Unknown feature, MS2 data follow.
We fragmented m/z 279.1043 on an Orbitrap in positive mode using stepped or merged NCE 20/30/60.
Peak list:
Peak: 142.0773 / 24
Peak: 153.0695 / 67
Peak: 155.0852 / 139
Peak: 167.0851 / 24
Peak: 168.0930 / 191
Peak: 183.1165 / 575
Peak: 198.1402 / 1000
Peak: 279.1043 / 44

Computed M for [M+H]+: 279.1043 - 1.0073 = 278.0970
We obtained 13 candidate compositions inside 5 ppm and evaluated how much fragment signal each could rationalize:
C16H11FN4 +0.9 ppm, 22%
C9H19N4O2PS +1.4 ppm, 22%
C15H18O3S -2.3 ppm, 100%
C13H12F2N4O -3.2 ppm, 22%
Peak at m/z 198.1402: consistent with C15H18+ from C15H18O3S, impossible for C16H11FN4.
Looks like C15H18O3S is the answer: fragments fit, -2.3 ppm, RDBE 7.
Annotated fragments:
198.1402 C15H18+, loss of HO3S
183.1165 C14H15+, loss of CH4O3S
155.0852 C12H11+, loss of C3H8O3S
153.0695 C12H9+, loss of C3H10O3S
Final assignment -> Gualenic acid, C15H18O3S, Cc1cc(S(=O)(=O)O)c2c(C)ccc(C(C)C)cc1-2
Ontology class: Prenol lipids / Sesquiterpenoids
